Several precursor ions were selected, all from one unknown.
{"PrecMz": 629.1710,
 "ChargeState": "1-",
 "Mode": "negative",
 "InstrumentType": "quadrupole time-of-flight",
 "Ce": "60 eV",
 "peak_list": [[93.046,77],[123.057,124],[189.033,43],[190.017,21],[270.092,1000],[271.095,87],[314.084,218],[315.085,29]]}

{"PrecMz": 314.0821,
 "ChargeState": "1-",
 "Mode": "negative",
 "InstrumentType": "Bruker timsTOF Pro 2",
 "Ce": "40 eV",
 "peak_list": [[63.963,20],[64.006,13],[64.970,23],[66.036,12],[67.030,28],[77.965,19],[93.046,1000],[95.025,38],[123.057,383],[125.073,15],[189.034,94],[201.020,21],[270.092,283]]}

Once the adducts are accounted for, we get 315.0891 from 629.1710 as [2M-H]-; 315.0894 from 314.0821 as [M-H]-.
1. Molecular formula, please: C12H17N3O5S
2. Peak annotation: from the [2M-H]- precursor, 270.092 C11H16N3O3S-, 189.033 C6H9N2O3S-, 123.057 C6H7N2O-, 93.046 C5H5N2-
3. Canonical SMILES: O=C(O)C1CCCN(S(=O)(=O)c2cnn3c2OCCC3)C1
